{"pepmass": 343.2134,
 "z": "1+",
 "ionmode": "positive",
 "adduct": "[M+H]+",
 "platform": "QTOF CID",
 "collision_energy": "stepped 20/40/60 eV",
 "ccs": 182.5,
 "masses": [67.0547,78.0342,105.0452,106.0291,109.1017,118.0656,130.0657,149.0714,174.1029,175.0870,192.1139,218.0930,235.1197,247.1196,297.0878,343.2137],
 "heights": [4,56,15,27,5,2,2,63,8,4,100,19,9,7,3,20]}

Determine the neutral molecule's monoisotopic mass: 342.2056
Q: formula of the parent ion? C19H27N4O2+
Key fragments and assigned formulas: 218.0930 C11H12N3O2+; 192.1139 C10H14N3O+; 149.0714 C8H9N2O+; 106.0291 C6H4NO+; 78.0342 C5H4N+
How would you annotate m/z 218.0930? C11H12N3O2+
The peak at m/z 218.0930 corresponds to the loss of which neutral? C8H15N
Write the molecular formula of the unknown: C19H26N4O2
Anyone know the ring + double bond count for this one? 9
Substructures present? amide; urea; pyridine; piperazine
Putative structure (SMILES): O=C(NCCC1=CCCCC1)N1CCN(C(=O)c2ccccn2)CC1
Identified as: N-[2-(cyclohex-1-en-1-yl)ethyl]-4-(pyridine-2-carbonyl)piperazine-1-carboxamide
